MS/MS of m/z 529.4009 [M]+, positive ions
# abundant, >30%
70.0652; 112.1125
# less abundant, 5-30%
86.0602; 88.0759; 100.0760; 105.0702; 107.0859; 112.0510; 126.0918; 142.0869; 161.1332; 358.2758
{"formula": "C32H53N2O4+", "diagnostic_ions": "100.0760 = methylene-morpholinium, 70.0652 = pyrrolinium (proline/pyrrolidine immonium)", "groups": "ester, alcohol, tertiary amine, quaternary ammonium, morpholine, pyrrolidine, steroid-type tetracycle", "smiles": "C(=C)C[N+]1(C2CC3C4CCC5CC(O)C(N6CCOCC6)CC5(C)C4CCC3(C)C2OC(C)=O)CCCC1", "name": "Rocuronium", "instrument": "Orbitrap ID-X", "collision_energy": "60% (normalized)"}
